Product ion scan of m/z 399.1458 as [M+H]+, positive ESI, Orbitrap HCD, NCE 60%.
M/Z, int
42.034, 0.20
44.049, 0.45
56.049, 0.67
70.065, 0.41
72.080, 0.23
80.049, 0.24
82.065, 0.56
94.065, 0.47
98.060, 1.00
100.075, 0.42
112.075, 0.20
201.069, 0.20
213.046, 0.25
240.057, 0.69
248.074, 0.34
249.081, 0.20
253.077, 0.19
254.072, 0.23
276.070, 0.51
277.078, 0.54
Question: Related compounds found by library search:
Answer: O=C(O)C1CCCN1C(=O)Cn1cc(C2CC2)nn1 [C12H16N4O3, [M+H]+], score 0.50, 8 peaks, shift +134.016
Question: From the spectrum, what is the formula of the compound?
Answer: C20H19FN4O4
Question: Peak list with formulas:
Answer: 240.057 C13H7FN3O+, 98.060 C5H8NO+, 56.049 C3H6N+
Question: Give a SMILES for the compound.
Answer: N#Cc1c(N2CC3NCCOC3C2)c(F)cc2c(=O)c(C(=O)O)cn(C3CC3)c12
Question: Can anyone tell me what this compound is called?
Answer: Finafloxacin
